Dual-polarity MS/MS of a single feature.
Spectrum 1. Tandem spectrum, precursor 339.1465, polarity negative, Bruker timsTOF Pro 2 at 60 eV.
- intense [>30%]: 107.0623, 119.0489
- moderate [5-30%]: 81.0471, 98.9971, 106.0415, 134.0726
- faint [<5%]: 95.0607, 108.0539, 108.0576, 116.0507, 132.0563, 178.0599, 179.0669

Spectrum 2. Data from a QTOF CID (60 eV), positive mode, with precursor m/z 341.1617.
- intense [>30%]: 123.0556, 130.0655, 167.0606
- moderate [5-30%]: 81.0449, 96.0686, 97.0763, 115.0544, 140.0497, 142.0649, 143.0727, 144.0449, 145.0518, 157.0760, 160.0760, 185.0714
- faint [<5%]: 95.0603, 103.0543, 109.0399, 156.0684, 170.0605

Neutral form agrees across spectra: 340.1538 from 339.1465 as [M-H]-, 340.1544 from 341.1617 as [M+H]+.
Formula: C18H20N4O3
Fragments: from the [M-H]- precursor, 134.0726 C7H8N3-; 108.0576 C5H6N3-; 107.0623 C6H7N2-; 106.0415 C5H4N3-; 81.0471 C4H5N2-
Smiles: COC(=O)C(Cc1c[nH]c2ccccc12)NC(=O)c1cc(C)nn1C
Name: methyl 2-[(1,3-dimethyl-1H-pyrazol-5-yl)formamido]-3-(1H-indol-3-yl)propanoate
